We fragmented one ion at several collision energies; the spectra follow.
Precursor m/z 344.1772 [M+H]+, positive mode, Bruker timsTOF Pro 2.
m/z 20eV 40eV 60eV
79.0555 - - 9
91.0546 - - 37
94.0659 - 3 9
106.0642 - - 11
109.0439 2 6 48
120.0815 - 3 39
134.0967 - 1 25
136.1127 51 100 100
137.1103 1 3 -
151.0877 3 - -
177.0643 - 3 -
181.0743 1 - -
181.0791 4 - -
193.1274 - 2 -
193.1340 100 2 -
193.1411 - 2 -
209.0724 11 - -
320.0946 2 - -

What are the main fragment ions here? 209.0724 C10H10FN2O2+; 193.1340 C11H17N2O+; 134.0967 C9H12N+; 109.0439 C7H6F+; 106.0642 C7H8N+; 91.0546 C7H7+. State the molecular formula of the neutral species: C19H22FN3O2. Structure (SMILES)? c1cc(CNC(=O)NCC(=O)Nc2ccccc2C(C)C)ccc1F.
